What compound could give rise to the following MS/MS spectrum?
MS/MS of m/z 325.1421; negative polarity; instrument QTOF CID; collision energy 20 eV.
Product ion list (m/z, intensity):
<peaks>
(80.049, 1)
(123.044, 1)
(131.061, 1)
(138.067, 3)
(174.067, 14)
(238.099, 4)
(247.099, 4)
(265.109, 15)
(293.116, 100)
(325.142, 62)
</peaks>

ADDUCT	[M-H]-
NEUTRAL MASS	326.1491
PRECURSOR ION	C16H17N6O2-
FRAGMENTS	293.116 C15H13N6O-; 238.099 C14H12N3O-; 174.067 C9H8N3O-
NEUTRAL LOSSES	CH4O (methanol) to 293.116
FORMULA	C16H18N6O2
RDBE	11
GROUPS	amide; methoxy; benzene ring; pyrrolidine; pyrazole
SMILES	COC1CN(C(=O)c2cc(C)cc3c[nH]nc23)CC1c1c[nH]nn1
NAME	7-[(3S,4S)-3-methoxy-4-(1H-1,2,3-triazol-4-yl)pyrrolidine-1-carbonyl]-5-methyl-2H-indazole
